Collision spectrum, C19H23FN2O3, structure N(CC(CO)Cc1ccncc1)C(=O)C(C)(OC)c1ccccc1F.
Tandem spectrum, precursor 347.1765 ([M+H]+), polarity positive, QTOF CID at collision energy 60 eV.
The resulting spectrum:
big peaks [over 30%] | 93.058,101.040,106.066,117.058,118.066,120.082,121.046,130.066,132.082,136.076,138.073
mid-size peaks [5 to 30%] | 91.055,92.051,103.055,105.070,109.046,115.055,123.061,132.069,153.072
